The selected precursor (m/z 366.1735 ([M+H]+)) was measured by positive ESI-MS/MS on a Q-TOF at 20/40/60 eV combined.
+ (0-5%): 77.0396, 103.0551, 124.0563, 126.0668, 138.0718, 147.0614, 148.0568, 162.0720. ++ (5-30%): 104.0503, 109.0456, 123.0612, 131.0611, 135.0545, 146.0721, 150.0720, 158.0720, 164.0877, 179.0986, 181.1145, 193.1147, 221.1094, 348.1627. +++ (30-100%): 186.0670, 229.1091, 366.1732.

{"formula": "C20H20FN5O", "groups": "amide; secondary amine; benzene ring; piperazine; aryl fluoride", "smiles": "O=C(Cn1cnc(-c2ccccc2)n1)N1CCNCC1c1cccc(F)c1"}
